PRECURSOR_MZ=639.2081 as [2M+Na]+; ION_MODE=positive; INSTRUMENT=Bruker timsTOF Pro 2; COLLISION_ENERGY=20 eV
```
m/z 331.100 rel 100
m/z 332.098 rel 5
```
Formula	C11H15F3N4O3
Precursor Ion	C22H30F6N8NaO6+
